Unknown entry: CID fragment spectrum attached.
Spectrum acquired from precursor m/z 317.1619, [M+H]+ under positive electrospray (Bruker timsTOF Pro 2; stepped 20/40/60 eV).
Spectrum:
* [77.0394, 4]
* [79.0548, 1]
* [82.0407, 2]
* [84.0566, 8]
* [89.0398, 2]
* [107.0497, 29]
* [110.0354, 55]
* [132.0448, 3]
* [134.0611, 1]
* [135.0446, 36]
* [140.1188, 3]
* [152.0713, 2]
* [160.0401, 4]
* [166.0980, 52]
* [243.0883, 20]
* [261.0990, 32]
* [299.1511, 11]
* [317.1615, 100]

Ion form [M+H]+; neutral M computed as 317.1619 - 1.0073 = 316.1546.
Exam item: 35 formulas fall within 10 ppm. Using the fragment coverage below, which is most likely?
C9H20N10OS +1.3 ppm, 100%
C16H20N4O3 +3.4 ppm, 100%
C11H21ClN8O +6.1 ppm, 99%
Fragment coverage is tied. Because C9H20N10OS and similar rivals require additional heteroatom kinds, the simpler C16H20N4O3 is chosen (+3.4 ppm; RDBE 9).
Assigned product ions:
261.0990 C12H13N4O3+, loss of butene (C4H8)
166.0980 C8H12N3O+, loss of C8H9NO2
135.0446 C8H7O2+, loss of C8H14N4O
110.0354 C4H4N3O+, loss of C12H17NO2
107.0497 C7H7O+, loss of C9H14N4O2
The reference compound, CC(C)Cn1cc(NC(=O)NCc2ccc(C(=O)O)cc2)cn1, has the formula C16H20N4O3.
